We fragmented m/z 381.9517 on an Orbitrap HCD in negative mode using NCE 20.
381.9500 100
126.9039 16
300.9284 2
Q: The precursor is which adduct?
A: [M-H]-
Q: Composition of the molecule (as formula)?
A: C13H10IN3OS
Q: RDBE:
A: 10
Q: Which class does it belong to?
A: Organoheterocyclic compounds > Azoles > Thiazoles
Q: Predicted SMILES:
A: CC1=NN(c2nc(-c3ccc(I)cc3)cs2)C(=O)C1
